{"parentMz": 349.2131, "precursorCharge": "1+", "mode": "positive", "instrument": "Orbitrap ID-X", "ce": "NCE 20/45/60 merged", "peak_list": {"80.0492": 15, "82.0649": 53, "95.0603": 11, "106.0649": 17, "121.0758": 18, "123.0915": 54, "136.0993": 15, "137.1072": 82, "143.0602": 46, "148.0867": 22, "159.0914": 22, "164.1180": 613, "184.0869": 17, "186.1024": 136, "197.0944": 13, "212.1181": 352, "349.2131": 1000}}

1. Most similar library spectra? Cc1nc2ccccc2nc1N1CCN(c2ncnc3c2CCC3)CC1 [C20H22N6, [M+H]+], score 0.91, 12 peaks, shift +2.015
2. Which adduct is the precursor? [M+H]+
3. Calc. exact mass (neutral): 348.2062
4. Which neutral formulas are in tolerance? C12H28N8O2S (+0.7 ppm), C20H24N6 (-1.2 ppm), C17H25FN6O (-4.5 ppm); 13 CHNOPSFCl formulas within 5 ppm
5. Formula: C20H24N6
6. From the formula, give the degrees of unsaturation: 12
7. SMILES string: Cc1nc(C)c(C)c(N2CCN(c3nc4ccccc4nc3C)CC2)n1
